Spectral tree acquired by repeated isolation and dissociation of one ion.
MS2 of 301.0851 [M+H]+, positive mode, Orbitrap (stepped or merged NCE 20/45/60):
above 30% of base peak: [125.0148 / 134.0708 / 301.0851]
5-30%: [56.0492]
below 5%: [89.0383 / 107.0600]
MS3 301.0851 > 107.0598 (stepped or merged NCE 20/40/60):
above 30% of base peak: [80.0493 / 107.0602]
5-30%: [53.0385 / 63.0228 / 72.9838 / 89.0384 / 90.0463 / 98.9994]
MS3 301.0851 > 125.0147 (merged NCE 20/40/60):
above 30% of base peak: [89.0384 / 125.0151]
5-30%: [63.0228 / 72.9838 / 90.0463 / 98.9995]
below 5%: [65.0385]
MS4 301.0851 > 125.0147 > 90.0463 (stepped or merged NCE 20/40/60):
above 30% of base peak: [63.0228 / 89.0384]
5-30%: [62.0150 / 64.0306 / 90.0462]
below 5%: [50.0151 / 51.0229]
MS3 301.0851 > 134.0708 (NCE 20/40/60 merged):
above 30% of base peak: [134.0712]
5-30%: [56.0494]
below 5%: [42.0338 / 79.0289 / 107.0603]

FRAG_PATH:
C15H14ClN4O+ -(C8H8N4O)-> C7H6Cl+ -(Cl)-> C7H6+
C15H14ClN4O+ -(C8H6ClNO)-> C7H8N3+
Question: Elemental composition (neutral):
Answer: C15H13ClN4O
Question: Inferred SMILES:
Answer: Cc1cn2nc(C(=O)NCc3ccccc3Cl)ccc2n1
